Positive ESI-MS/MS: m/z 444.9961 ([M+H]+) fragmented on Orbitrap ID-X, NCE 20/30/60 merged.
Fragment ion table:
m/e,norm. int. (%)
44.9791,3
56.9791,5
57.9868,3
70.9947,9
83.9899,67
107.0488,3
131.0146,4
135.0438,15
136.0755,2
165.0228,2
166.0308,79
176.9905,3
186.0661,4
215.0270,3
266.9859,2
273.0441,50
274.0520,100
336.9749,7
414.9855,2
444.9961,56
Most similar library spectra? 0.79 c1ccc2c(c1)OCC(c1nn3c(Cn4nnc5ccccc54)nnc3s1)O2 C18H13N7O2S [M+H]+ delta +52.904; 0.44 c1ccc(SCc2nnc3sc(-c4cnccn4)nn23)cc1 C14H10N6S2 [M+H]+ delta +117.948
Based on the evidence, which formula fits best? C18H13BrN4O3S
Deduce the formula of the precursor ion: C18H14BrN4O3S+
Peak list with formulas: 273.0441 C12H9N4O2S+, 166.0308 C6H6N4S+, 135.0438 C8H7O2+
Key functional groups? benzene ring; aryl bromide
Structure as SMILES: n1nc2sc(C3COc4ccccc4O3)nn2c1COc1ccc(Br)cc1
